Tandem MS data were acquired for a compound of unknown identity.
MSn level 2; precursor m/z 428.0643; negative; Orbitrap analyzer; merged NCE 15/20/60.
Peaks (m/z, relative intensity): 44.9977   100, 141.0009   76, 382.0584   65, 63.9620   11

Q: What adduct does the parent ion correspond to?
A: [M+HCOO]-
Q: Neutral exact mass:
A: 383.0661
Q: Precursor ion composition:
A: C18H19FNO6S2-
Q: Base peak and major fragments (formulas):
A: 382.0584 C17H17FNO4S2-, 141.0009 C6H5O2S-, 63.9620 O2S-
Q: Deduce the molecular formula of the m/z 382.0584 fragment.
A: C17H17FNO4S2-
Q: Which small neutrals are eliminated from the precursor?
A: CH2O2 (formic acid from the adduct) to 382.0584
Q: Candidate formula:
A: C17H18FNO4S2
Q: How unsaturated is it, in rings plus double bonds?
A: 9
Q: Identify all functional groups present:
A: sulfonamide; benzene ring; pyrrolidine; aryl fluoride
Q: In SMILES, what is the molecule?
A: O=S(=O)(c1ccccc1)C1CCN(S(=O)(=O)Cc2cccc(F)c2)C1
